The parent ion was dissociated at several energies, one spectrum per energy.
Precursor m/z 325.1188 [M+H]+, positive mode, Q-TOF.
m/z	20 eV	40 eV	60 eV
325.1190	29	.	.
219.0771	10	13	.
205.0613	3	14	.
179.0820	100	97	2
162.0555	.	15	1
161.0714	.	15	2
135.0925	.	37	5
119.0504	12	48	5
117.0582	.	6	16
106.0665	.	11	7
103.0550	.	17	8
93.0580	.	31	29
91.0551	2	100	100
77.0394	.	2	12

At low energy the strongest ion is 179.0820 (C9H11N2O2+), but at high energy 91.0551 (C7H7+) outgrows it.
{"formula": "C18H16N2O4", "smiles": "O1c2ccccc2CC1C(=O)Nc1cccc(N2CCOC2=O)c1"}
